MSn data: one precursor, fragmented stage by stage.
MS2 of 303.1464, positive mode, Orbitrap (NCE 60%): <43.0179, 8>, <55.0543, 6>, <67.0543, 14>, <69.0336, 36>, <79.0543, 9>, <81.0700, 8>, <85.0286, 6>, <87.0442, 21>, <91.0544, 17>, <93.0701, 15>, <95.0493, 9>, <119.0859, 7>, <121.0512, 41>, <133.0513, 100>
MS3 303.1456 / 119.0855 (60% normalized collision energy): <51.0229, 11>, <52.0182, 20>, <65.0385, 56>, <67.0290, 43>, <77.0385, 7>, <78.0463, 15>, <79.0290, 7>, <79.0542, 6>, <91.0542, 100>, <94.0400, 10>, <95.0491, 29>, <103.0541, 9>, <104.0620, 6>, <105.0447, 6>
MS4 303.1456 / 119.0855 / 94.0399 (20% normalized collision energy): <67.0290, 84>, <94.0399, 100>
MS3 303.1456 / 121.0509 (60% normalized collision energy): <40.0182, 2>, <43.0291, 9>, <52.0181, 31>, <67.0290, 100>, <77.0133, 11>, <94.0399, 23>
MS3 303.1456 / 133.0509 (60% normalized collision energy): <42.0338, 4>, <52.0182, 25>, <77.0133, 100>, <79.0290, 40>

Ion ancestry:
C15H19N4O3+, minus C6H8N4O3 gives C9H11+
C15H19N4O3+, minus C10H14O3 gives C5H5N4+
C15H19N4O3+, minus C9H14O3 gives C6H5N4+
Question: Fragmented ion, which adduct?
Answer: [M+H]+
Question: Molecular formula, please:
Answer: C15H18N4O3
Question: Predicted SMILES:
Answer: N#Cc1cncnc1N1CCC(C2CCC(C(=O)O)O2)CC1
Question: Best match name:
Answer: (2R,5S)-5-[1-(5-cyanopyrimidin-4-yl)piperidin-4-yl]oxolane-2-carboxylic acid
